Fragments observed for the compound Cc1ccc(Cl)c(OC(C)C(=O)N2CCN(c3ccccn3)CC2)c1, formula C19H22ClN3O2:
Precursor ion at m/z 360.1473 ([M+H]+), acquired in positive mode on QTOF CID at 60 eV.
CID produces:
| m/z | rel. int. | ion |
|---|---|---|
| 77.0388 | 6 | C6H5+ |
| 78.0338 | 36 | C5H4N+ |
| 79.0543 | 6 | C6H7+ |
| 89.0385 | 11 | C7H5+ |
| 91.0541 | 5 | C7H7+ |
| 95.0604 | 20 | C5H7N2+ |
| 98.0603 | 8 | C5H8NO+ |
| 105.0702 | 25 | C8H9+ |
| 107.0607 | 64 | C6H7N2+ |
| 115.0542 | 5 | C9H7+ |
| 116.0616 | 5 | C9H8+ |
| 119.0607 | 100 | C7H7N2+ |
| 121.0765 | 47 | C7H9N2+ |
| 125.0157 | 25 | C7H6Cl+ |
| 134.0726 | 12 |  |
| 141.0471 | 5 | C8H10Cl+ |
| 147.0922 | 17 | C9H11N2+ |
| 169.0419 | 5 | C9H10ClO+ |
Ion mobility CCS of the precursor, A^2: 177.5
